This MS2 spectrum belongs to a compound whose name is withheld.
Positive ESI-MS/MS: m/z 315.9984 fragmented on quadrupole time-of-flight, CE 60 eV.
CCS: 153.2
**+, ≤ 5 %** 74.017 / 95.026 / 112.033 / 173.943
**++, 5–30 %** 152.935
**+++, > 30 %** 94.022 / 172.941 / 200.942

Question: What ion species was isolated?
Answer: [M+H]+
Question: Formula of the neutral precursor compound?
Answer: C12H11BrFNO3
Question: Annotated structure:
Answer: O=C(O)CN(C(=O)c1cc(F)ccc1Br)C1CC1
